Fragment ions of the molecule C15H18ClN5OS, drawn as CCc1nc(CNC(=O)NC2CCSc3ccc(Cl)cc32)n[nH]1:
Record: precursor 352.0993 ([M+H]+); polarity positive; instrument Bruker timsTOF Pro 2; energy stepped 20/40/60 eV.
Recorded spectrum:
110.072 62 C5H8N3+
115.055 15 C9H7+
127.098 100 C5H11N4+
147.027 13 C9H7S+
148.034 26 C9H8S+
150.024 17 C9H7Cl+
183.003 37 C9H8ClS+
CCS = 181.4
